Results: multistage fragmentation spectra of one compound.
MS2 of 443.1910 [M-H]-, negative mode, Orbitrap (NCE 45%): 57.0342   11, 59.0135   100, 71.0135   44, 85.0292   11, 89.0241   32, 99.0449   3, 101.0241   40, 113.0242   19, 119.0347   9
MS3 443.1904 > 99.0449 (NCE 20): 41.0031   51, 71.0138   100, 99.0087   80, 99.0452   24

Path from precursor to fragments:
C21H31O10- -(C16H24O8)-> C5H7O2-
1. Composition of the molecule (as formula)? C21H32O10
2. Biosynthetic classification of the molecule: Terpenoids > Apocarotenoids
3. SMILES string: CC(C=CC1(O)C2(C)COC1(C)CC(OC1OC(CO)C(O)C(O)C1O)C2)=CC(=O)O
4. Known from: Juniperus phoenicea
